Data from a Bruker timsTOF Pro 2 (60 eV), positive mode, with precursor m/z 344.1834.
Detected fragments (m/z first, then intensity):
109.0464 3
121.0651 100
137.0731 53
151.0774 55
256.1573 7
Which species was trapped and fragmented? [M+Na]+
Monoisotopic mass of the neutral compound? 321.1940
What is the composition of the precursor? C18H27NNaO4+
Fragment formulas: 121.0651 C8H9O+
m/z 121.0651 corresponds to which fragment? C8H9O+
Name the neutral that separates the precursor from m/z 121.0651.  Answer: C10H18NNaO3
Which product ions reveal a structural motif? 121.0651 = methoxybenzyl
Which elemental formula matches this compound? C18H27NO4
Rings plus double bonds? 6
functional_groups: amide, methoxy, benzene ring
Compound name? N-[(2,4-dimethoxyphenyl)methyl]-N-ethyl-2-methyloxane-3-carboxamide
What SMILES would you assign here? CCN(Cc1ccc(OC)cc1OC)C(=O)C1CCCOC1C
